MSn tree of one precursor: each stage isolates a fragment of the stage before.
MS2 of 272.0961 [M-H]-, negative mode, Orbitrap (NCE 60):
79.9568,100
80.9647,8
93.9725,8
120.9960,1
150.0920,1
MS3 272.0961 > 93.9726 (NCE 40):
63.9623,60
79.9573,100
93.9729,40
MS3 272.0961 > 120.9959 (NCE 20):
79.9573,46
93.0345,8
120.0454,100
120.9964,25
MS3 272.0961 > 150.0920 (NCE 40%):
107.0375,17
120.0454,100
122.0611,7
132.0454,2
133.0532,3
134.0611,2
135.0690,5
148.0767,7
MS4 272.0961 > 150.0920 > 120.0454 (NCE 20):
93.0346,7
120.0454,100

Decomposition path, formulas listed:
C12H18NO4S- -(C11H16NO)-> CH2O3S-
C12H18NO4S- -(C9H13NO)-> C3H5O3S-
C12H18NO4S- -(C3H6O3S)-> C9H12NO- -(C2H6)-> C7H6NO-
FORMULA	C12H19NO4S
SMILES	c1cc(OC)cc(N(CC)CCCS(=O)(=O)O)c1
